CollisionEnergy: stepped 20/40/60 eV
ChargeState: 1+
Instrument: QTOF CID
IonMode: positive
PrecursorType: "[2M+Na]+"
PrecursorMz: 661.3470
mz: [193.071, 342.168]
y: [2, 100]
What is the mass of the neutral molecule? 319.1784. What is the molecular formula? C18H25NO4.
